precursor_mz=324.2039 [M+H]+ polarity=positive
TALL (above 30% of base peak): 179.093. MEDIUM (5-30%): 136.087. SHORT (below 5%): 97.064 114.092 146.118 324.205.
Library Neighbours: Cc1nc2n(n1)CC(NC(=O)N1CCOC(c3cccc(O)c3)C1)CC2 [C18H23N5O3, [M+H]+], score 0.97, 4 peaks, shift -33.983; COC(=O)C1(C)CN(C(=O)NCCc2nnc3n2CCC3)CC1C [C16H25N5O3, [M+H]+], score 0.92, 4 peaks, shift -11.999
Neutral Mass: 323.1957
Formula: C15H25N5O3
Fragments: 179.093 C8H11N4O+; 136.087 C7H10N3+; 114.092 C6H12NO+
Smiles: O1CCN(C(=O)NC2CCc3nc(C)nn3C2)CC1(C)COC
Instrument: Bruker timsTOF Pro 2
Collision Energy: 40 eV
Ccs: 177.7
